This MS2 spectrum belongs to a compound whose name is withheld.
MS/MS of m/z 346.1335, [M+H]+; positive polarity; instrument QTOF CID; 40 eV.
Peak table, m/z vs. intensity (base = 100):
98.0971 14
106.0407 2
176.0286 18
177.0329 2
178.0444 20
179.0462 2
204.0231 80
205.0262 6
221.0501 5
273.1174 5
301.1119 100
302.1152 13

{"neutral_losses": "CH3NO (formamide (or NH3 + CO)) to 301.1119", "formula": "C16H19N5O2S", "rdbe": "10", "groups": "amide, thiazole, pyrimidine", "smiles": "Cc1nc(-c2ncccn2)sc1C(=O)NC1(C(N)=O)CCCCC1"}
